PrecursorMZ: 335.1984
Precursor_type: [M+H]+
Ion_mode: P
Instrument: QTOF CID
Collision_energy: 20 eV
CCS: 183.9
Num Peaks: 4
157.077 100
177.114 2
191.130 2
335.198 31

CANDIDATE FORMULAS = C16H31O5P (+0.6 ppm), C19H22N6 (+1.6 ppm), C16H26N6S (-8.5 ppm); 30 CHNOPSFCl formulas within 10 ppm
FORMULA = C19H22N6
SMILES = c1nn(-c2ccccc2)cc1CNC1CCCN(c2cccnn2)C1
